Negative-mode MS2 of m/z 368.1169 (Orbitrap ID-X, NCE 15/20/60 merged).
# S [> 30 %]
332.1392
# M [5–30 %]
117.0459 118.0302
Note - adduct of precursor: [M+Cl]-. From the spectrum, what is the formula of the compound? C20H19N3O2. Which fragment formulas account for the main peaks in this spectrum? 332.1392 C20H18N3O2-; 118.0302 C7H4NO-; 117.0459 C7H5N2-. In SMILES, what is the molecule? CCOc1ccccc1C=NNC(=O)c1cc2ccccc2nc1C.
